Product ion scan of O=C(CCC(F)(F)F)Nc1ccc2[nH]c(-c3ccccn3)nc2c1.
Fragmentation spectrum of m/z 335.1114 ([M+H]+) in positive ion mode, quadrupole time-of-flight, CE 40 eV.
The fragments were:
(194.0719,13),(210.0904,45),(211.0982,68) = C12H11N4+,(212.0864,34),(251.0935,6) = C14H11N4O+,(315.1056,10) = C16H13F2N4O+,(317.1022,5) = C16H12F3N4+,(335.1120,100) = C16H14F3N4O+
